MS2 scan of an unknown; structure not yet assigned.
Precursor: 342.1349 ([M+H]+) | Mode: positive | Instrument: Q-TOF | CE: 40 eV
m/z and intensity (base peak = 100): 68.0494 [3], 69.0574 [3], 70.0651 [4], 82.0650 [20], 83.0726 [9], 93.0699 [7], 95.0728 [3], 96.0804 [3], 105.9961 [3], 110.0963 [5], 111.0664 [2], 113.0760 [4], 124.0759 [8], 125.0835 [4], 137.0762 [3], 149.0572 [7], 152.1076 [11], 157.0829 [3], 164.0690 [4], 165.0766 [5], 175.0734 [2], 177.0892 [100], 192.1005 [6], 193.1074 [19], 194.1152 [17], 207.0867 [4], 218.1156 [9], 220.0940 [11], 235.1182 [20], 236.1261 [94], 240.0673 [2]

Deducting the [M+H]+ adduct from the precursor gives 342.1349 - 1.0073 = 341.1276 Da.
Note: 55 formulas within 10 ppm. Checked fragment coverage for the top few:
C12H16F5N5O +0.4 ppm, 99%
C14H22F3NO3S +1.1 ppm, 98%
C12H19N7O3S +1.8 ppm, 99%
C17H16FN5O2 -3.5 ppm, 99%
Tie-break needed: C14H22F3NO3S = C12H16F5N5O on fragment coverage. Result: C14H22F3NO3S (+1.1 ppm, RDBE 3).
Taking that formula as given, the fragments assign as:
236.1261 C11H17F3NO+, loss of C3H6O2S
220.0940 C10H13F3NO+, loss of C4H10O2S
218.1156 C11H15F3N+, loss of C3H8O3S
194.1152 C9H15F3N+, loss of C5H8O3S
177.0892 C9H12F3+, loss of C5H11NO3S
124.0759 C7H10NO+, loss of C7H13F3O2S
93.0699 C7H9+, loss of C7H14F3NO3S
83.0726 C5H9N+, loss of C9H14F3O3S
82.0650 C5H8N+, loss of C9H15F3O3S
The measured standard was 2-(propane-2-sulfonyl)-1-[3-(2,2,2-trifluoroethyl)-8-azabicyclo[3.2.1]octan-8-yl]ethan-1-one (C14H22F3NO3S), SMILES CC(C)S(=O)(=O)CC(=O)N1C2CCC1CC(CC(F)(F)F)C2.
